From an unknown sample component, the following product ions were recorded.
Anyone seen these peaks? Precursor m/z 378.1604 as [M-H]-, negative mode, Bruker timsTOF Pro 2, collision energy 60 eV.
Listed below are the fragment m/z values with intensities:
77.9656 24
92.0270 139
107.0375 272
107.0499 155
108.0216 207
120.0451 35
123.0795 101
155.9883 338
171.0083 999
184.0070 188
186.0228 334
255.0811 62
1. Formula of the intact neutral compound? C17H25N5O3S
2. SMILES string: COc1ccc(S(=O)(=O)N2CCN(Cc3n[nH]c(C(C)C)n3)CC2)cc1
